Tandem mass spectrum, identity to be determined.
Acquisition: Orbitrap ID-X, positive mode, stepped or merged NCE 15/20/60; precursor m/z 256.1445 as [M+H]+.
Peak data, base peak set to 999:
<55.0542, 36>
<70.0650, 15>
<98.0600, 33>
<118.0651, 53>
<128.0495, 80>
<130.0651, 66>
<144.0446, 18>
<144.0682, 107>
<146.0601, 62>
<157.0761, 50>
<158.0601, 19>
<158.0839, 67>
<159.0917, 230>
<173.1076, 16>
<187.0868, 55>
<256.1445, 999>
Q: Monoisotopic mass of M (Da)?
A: 255.1372
Q: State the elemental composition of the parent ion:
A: C15H18N3O+
Q: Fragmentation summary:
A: 159.0917 C10H11N2+, 158.0839 C10H10N2+, 144.0682 C9H8N2+, 130.0651 C9H8N+, 128.0495 C9H6N+
Q: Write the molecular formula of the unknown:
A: C15H17N3O
Q: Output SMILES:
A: CNc1cc(C(=O)N2CCCC2)c2ccccc2n1
